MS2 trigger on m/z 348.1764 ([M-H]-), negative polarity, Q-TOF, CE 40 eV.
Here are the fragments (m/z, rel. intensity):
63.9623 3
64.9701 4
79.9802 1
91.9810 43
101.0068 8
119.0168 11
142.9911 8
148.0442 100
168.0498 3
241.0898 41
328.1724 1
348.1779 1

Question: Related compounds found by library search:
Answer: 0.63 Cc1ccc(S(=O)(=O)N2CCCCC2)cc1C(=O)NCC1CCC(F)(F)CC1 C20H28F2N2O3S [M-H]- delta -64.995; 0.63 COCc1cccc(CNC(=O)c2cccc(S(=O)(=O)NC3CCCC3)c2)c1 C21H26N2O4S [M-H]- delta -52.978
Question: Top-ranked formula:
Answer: C15H28FN3O3S
Question: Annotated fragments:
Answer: 168.0498 C5H11FNO2S-, 148.0442 C5H10NO2S-, 142.9911 C4H3N2O2S-, 119.0168 C4H7O2S-, 101.0068 C4H5OS-, 91.9810 CH2NO2S-, 64.9701 HO2S-
Question: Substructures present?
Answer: lactam; tertiary amine; sulfonamide; piperidine
Question: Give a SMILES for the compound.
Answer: CN1CCC(N2CC(NS(=O)(=O)CC(C)(C)CF)CC2=O)CC1
